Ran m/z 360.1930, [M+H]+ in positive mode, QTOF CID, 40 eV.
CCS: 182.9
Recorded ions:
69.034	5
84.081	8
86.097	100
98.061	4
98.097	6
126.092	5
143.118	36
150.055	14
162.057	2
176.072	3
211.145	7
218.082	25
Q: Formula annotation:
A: C19H25N3O4
Q: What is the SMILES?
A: COc1cc(C#N)ccc1OCCCC(=O)NCC(=O)N1CCCCC1
Q: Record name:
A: 4-(4-cyano-2-methoxyphenoxy)-N-[2-oxo-2-(piperidin-1-yl)ethyl]butanamide
